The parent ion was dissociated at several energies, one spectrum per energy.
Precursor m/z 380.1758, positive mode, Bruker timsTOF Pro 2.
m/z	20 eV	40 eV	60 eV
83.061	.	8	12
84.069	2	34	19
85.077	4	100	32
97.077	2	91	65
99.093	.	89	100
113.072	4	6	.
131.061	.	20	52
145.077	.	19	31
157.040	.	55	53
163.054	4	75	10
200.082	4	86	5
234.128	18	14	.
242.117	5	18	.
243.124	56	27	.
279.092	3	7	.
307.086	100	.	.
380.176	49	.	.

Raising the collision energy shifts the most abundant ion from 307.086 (C13H15N4O3S+) to 99.093 (C5H11N2+).
Q: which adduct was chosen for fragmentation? [M+H]+
Interpreted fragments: 307.086 C13H15N4O3S+, 243.124 C13H15N4O+, 200.082 C11H10N3O+, 163.054 C5H11N2O2S+, 157.040 C9H5N2O+, 145.077 C9H9N2+, 131.061 C8H7N2+, 99.093 C5H11N2+
Formula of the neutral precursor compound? C17H25N5O3S
Structural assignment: CCN(CC)S(=O)(=O)N1CCN(CC(=O)Nc2ccc(C#N)cc2)CC1
